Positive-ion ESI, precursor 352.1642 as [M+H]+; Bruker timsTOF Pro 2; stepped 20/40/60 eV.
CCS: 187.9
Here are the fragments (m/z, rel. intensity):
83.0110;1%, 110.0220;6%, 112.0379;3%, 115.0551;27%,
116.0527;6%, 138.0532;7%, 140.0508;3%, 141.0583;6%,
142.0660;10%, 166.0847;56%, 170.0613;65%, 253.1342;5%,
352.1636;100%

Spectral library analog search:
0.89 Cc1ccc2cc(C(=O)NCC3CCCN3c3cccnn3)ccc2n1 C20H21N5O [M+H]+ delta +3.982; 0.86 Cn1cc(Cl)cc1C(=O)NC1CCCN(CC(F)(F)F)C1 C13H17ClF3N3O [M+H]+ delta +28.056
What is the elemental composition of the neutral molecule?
C18H20F3N3O
Looking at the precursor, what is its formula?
C18H21F3N3O+
Give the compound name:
4-(1-cyanocyclopropyl)-N-[1-(2,2,2-trifluoroethyl)piperidin-3-yl]benzamide
Write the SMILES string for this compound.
O=C(NC1CCCN(CC(F)(F)F)C1)c1ccc(C2(C#N)CC2)cc1
